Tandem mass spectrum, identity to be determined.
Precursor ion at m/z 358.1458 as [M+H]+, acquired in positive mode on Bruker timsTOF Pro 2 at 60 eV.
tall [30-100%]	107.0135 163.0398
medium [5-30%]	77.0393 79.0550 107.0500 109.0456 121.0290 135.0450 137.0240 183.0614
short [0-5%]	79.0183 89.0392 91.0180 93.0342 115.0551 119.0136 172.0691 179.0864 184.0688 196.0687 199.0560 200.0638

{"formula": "C20H20FNO4", "smiles": "Cc1cc(C2CN(C(=O)c3cccc4c3OCCO4)CCO2)ccc1F"}
